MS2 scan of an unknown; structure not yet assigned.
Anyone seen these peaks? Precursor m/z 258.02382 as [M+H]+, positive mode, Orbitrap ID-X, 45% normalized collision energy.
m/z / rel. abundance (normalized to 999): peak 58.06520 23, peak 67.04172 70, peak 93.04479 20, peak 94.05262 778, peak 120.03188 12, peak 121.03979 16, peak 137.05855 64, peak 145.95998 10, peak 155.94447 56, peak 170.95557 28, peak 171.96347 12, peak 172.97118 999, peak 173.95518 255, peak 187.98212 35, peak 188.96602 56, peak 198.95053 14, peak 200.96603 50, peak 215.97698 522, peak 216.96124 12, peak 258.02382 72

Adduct [M+H]+ -> M = 258.02382 - 1.0073 = 257.0165 Da
The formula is C9H12BrN3O (+0.7 ppm, RDBE 5).
Working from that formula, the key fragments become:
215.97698 C6H7BrN3O+, loss of propene (C3H6)
172.97118 C5H6BrN2+, loss of C4H7NO
137.05855 C6H7N3O+, loss of C3H6Br
94.05262 C5H6N2+, loss of C4H7BrNO
67.04172 C4H5N+, loss of C5H8BrN2O
Cleaved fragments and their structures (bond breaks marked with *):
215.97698 *NC(=O)c1cc(N)ncc1Br
172.97118 *c1cc(N)ncc1Br
137.05855 *NC(=O)c1cc(N)ncc1*
94.05262 *c1cnc(N)cc1*
Solution: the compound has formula C9H12BrN3O and SMILES CC(C)NC(=O)c1cc(N)ncc1Br.
